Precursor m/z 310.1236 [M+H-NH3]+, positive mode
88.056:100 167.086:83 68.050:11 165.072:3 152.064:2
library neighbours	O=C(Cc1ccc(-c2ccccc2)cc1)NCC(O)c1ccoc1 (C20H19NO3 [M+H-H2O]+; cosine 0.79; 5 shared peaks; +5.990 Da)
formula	C19H19FN2O2
fragments	88.056 C4H7FN+, 68.050 C4H6N+
smiles	NC(=O)C1CC(F)CN1C(=O)Cc1ccc(-c2ccccc2)cc1
name	(2S,4R)-1-(2-{[1,1'-biphenyl]-4-yl}acetyl)-4-fluoropyrrolidine-2-carboxamide
instrument	Bruker timsTOF Pro 2
collision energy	40 eV
ccs	173.8
